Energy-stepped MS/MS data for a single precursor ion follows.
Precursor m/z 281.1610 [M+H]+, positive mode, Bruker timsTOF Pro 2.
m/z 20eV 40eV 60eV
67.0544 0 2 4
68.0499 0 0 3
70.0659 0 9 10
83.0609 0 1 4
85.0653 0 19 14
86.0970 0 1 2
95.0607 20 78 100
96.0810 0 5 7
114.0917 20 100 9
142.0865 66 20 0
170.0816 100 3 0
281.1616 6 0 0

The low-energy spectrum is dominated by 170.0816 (C8H12NO3+), the high-energy spectrum by 95.0607 (C5H7N2+).
FRAGMENTS: 170.0816 C8H12NO3+, 142.0865 C7H12NO2+, 114.0917 C6H12NO+, 95.0607 C5H7N2+, 85.0653 C5H9O+
FORMULA: C13H20N4O3
SMILES: Cn1nccc1CNC(=O)CN1CCCCC(O)C1=O
